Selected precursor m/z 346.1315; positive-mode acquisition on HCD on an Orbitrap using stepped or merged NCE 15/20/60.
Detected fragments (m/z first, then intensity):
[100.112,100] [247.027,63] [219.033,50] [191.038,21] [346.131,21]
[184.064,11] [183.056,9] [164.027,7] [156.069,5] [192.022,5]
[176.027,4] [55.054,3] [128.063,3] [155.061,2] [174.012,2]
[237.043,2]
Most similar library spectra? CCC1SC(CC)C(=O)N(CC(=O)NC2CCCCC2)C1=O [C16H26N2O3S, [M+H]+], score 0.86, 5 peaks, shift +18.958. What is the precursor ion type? [M+H]+. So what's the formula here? C18H20ClN3O2. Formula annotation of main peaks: 247.027 C12H8ClN2O2+, 219.033 C11H8ClN2O+, 100.112 C6H14N+. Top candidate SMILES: O=C(Cn1nc(-c2ccc(Cl)cc2)ccc1=O)N1CCCCCC1.
